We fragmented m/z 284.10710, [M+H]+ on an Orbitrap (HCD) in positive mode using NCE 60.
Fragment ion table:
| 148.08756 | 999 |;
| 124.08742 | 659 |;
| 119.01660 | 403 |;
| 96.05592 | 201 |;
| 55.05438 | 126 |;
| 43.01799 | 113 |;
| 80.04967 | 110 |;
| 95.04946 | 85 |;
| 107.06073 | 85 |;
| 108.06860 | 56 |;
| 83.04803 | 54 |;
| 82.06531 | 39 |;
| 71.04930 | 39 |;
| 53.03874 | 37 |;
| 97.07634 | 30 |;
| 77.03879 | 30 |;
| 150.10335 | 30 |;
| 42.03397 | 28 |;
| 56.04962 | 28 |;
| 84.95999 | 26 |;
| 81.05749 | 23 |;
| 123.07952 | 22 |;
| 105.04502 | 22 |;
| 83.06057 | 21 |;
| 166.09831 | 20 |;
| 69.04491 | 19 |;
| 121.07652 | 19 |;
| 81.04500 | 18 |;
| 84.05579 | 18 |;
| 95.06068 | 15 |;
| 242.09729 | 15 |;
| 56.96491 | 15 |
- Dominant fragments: 148.08756 C8H10N3+, 124.08742 C6H10N3+, 119.01660 C4H7O2S+, 96.05592 C4H6N3+, 55.05438 C4H7+
- Suggest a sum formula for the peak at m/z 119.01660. C4H7O2S+
- Predicted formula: C12H17N3O3S
- Detected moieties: amide, pyrazole
- Deduced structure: CC(=O)Nc1cc(C2CC2)nn1C1CCS(=O)(=O)C1
